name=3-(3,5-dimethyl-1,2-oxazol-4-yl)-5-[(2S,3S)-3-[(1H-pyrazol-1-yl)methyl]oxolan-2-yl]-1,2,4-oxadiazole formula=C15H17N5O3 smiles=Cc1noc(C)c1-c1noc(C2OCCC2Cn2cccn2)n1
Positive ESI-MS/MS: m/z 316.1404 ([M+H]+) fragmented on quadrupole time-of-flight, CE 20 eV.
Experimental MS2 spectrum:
83.0500 100
316.1412 93
151.0875 79
179.0825 14
248.1041 11
150.0671 11
126.0554 5
121.0770 4
